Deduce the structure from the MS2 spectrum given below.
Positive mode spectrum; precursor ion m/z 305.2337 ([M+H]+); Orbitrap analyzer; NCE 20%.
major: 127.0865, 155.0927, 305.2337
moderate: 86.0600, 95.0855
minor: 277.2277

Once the [M+H]+ adduct is accounted for, M = 305.2337 - 1.0073 = 304.2264 Da.
The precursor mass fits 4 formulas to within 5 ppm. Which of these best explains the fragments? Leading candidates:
C17H28N4O +0.4 ppm, 100%
C17H36S2 +1.9 ppm, 0%
C14H29FN4O2 -3.4 ppm, 48%
C16H32O5 +4.8 ppm, 0%
Looks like C17H28N4O is the answer: fragments fit, +0.4 ppm, RDBE 6.
Candidate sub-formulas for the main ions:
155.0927 C6H11N4O+, loss of C11H18
95.0855 C7H11+, loss of C10H18N4O
86.0600 C4H8NO+, loss of C13H21N3
Fragment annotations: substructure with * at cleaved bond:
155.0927 *NC1COCC1n1ccnn1
86.0600 *NC1COCC1*
Final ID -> C1CCCCC12CCC(NC1COCC1n1ccnn1)CC2 | C17H28N4O
